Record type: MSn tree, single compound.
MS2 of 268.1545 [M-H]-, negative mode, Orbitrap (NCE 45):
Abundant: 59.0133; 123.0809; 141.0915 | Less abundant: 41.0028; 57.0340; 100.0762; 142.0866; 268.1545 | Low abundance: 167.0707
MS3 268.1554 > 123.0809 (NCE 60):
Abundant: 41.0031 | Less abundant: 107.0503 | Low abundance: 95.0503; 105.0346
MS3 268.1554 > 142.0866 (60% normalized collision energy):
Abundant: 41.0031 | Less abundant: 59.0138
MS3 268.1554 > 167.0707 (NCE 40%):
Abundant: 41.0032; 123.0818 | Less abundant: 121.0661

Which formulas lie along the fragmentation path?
C14H22NO4- -(C6H11NO3)-> C8H11O-
C14H22NO4- -(C7H10O2)-> C7H12NO2-
C14H22NO4- -(C5H11NO)-> C9H11O3-
Formula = C14H23NO4
Smiles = CC1COCCN1C(=O)CC1(CC(=O)O)CCCC1
